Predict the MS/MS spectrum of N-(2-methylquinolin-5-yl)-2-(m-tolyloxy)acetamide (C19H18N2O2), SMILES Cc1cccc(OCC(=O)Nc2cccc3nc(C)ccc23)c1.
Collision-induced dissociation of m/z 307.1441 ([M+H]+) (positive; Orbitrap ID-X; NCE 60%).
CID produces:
DOMINANT (>30%): [199.086 [C12H11N2O+]]
INTERMEDIATE (5-30%): [157.088 / 158.084 [C10H10N2+] / 159.091 [C10H11N2+] / 171.092 [C11H11N2+] / 185.071 [C11H9N2O+]]
